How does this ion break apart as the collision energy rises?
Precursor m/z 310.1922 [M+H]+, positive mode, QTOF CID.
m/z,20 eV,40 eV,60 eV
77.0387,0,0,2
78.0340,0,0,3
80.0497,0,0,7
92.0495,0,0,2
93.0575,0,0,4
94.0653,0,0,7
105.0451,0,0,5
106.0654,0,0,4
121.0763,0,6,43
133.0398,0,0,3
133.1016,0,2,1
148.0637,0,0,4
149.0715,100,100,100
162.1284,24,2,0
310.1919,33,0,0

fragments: 162.1284 C11H16N+, 149.0715 C8H9N2O+, 121.0763 C7H9N2+
formula: C19H23N3O
smiles: Cc1cc(C)c2c(c1)CCN(C(=O)Nc1ccc(C)nc1C)C2
